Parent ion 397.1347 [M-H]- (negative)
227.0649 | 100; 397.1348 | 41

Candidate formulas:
C20H22N4O3S (+1.8 ppm), C11H26Cl2F2N6O3 (+2.1 ppm), C15H29Cl2N4O2P (+3.7 ppm), C24H24ClFO2 (-7.3 ppm); 144 CHNOPSFCl formulas within 10 ppm
Formula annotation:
C20H22N4O3S
Sum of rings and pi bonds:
12
Can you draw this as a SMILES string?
COC(=O)N1CCC(NC(=O)c2cc3c(C)nn(-c4ccccc4C)c3s2)C1
Instrument:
Bruker timsTOF Pro 2
CE:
20 eV
Collision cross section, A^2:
208.7
